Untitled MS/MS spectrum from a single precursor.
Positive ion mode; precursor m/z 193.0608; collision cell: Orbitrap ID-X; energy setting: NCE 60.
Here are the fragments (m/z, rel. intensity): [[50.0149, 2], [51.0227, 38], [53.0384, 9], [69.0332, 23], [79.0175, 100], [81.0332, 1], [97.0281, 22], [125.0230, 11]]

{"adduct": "[M+H]+", "formula": "C9H8N2O3", "smiles": "O=C(O)c1ccc(Cn2cccn2)o1"}
